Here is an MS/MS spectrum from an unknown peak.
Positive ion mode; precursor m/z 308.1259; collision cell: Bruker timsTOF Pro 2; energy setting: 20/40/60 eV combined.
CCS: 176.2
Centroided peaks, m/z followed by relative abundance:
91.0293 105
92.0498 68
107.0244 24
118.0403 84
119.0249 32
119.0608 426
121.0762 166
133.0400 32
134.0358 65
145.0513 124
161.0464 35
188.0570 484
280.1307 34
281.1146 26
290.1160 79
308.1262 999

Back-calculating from [M+H]+, 308.1259 - 1.0073 yields a neutral mass of 307.1186 Da.
Tolerance 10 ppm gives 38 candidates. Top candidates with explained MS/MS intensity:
C15H13N7O +1.5 ppm, 98%
C12H14FN7O2 -2.2 ppm, 100%
C13H18N5O2P -3.9 ppm, 97%
C14H18ClN5O -4.4 ppm, 97%
Coverage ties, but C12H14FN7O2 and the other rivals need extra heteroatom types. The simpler C15H13N7O is right (+1.5 ppm; RDBE 13).
Consistent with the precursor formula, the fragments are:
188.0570 C8H6N5O+, loss of C7H8N2
145.0513 C7H5N4+, loss of C8H9N3O
121.0762 C7H9N2+, loss of C8H5N5O
119.0608 C7H7N2+, loss of C8H7N5O
91.0293 C5H3N2+, loss of C10H11N5O
The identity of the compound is O=C(Nc1ccc(-n2cncn2)cn1)c1ccnc(C2CC2)n1, formula C15H13N7O.
